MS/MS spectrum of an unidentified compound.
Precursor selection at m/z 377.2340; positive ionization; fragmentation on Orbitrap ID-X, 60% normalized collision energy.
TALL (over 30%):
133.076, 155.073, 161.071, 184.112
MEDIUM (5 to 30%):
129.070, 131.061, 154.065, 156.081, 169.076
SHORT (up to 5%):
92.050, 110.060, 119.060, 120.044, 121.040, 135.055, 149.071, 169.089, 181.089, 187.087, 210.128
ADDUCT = [M+H]+
FORMULA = C23H28N4O
SMILES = CCc1cccc2c(C3CCN(c4ncccc4C(=O)N(C)C)CC3)c[nH]c12
